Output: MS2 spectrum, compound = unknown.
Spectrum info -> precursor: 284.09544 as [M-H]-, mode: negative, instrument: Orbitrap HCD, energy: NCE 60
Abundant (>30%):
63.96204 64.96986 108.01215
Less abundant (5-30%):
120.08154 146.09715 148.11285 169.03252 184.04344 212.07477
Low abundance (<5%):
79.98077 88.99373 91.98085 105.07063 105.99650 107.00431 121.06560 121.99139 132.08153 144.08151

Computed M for [M-H]-: 284.09544 + 1.0073 = 285.1027
Searched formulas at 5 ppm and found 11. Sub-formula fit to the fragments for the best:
C8H20ClN5O2S +0.3 ppm, 68%
C14H12FN5O +0.4 ppm, 37%
C7H20N5O3PS +0.9 ppm, 100%
C13H19NO4S -2.7 ppm, 100%
C11H13F2N5O2 -3.6 ppm, 48%
Result: C13H19NO4S (-2.7 ppm, RDBE 5). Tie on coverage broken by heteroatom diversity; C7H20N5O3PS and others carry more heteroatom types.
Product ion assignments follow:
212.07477 C10H14NO2S-, loss of C3H4O2
184.04344 C8H10NO2S-, loss of C5H8O2
169.03252 C8H9O2S-, loss of C5H9NO2
121.99139 C2H4NO3S-, loss of C11H14O
108.01215 C2H6NO2S-, loss of C11H12O2
105.99650 C2H4NO2S-, loss of C11H14O2
105.07063 C8H9-, loss of C5H9NO4S
64.96986 HO2S-, loss of C13H17NO2
63.96204 O2S-, loss of C13H18NO2
Spectrum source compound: CCN(CCC(=O)O)S(=O)(=O)c1ccc(C)c(C)c1, C13H19NO4S.
